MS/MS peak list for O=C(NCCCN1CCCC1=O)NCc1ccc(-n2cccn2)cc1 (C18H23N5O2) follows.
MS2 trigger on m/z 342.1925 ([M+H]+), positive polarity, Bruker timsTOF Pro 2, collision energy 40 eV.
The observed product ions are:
<mz>98.0610 126.0920 128.0628 130.0660 145.0766 157.0766 169.0980 174.1032</mz>
<intensity>19.2 45.1 4.0 5.1 6.6 100.0 8.9 19.5</intensity>
<ann>"C5H8NO+" "C7H12NO+" "" "" "C9H9N2+" "C10H9N2+" "C8H13N2O2+" "C10H12N3+"</ann>
Ion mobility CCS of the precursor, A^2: 171.9
